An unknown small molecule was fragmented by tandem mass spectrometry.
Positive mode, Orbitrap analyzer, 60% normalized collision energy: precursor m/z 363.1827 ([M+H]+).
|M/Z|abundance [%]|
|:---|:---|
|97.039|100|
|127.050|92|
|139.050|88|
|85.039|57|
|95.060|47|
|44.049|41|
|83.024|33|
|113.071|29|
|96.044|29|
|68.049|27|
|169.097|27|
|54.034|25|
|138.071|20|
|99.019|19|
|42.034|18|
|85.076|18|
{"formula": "C18H23FN4O3", "rdbe": "9", "smiles": "CCc1ccc(NC(=O)N2CCC3(C2)NC(=O)N(C(C)C)C3=O)cc1F"}
